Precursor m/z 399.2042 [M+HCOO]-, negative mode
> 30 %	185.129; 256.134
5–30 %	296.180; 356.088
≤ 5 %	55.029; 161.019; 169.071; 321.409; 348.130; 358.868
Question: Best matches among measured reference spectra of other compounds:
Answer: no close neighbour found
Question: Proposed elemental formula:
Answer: C20H26N4O2
Question: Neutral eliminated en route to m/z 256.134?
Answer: C5H9N3O2
Question: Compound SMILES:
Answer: Cn1cnnc1CC1(O)CCCN(C(=O)Cc2cccc(C3CC3)c2)C1
Question: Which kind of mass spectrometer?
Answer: Bruker timsTOF Pro 2
Question: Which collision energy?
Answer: 20 eV
Question: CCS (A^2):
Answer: 207.7
